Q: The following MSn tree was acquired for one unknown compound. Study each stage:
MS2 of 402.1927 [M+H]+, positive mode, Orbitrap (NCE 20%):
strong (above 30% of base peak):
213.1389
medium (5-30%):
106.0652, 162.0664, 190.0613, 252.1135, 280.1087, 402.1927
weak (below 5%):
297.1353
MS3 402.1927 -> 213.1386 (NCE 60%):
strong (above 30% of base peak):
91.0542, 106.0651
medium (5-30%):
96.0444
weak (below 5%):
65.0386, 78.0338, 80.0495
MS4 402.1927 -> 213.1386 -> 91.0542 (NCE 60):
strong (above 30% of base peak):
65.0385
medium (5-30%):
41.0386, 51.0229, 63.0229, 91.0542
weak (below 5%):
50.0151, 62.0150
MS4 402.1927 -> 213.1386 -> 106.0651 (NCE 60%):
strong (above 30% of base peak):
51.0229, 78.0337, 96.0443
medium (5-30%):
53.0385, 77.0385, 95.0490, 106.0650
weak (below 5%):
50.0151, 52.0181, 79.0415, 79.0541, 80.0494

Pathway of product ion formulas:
C23H24N5O2+ -(C9H7N3O2)-> C14H17N2+ -(C7H10N2)-> C7H7+
C23H24N5O2+ -(C9H7N3O2)-> C14H17N2+ -(C7H9N)-> C7H8N+
{"formula": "C23H23N5O2", "smiles": "Cc1nc2cc[nH]n2c(=O)c1CC(=O)N(Cc1ccccc1)C(C)c1ccccn1"}
